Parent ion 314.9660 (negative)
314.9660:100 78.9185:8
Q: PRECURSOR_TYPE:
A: [M-H]-
Q: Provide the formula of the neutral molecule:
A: C15H9BrO3
Q: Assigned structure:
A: O=C(c1ccc(Br)cc1)c1coc2ccc(O)cc12
Q: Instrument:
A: Orbitrap ID-X
Q: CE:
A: NCE 20
